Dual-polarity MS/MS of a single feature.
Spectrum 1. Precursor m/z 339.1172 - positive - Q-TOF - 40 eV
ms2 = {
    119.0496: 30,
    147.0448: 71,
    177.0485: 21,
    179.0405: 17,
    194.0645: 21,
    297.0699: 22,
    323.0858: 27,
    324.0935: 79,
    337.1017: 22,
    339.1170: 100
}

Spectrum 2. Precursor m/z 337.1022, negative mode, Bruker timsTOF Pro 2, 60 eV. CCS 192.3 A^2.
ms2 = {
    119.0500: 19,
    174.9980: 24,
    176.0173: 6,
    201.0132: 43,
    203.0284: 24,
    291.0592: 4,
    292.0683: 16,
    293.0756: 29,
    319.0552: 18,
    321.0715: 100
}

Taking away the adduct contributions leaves 338.1099 from 339.1172 as [M+H]+, 338.1095 from 337.1022 as [M-H]-.
Formula: C19H18N2O2S
Fragments: from the [M+H]+ precursor, 324.0935 C18H16N2O2S+, 323.0858 C18H15N2O2S+, 297.0699 C16H13N2O2S+, 147.0448 C9H7O2+, 119.0496 C8H7O+
Smiles: c1(NC(=O)c2ccc3c(c2)COC3)ccc2nc(C(C)C)sc2c1
Name: N-[2-(propan-2-yl)-1,3-benzothiazol-6-yl]-1,3-dihydro-2-benzofuran-5-carboxamide
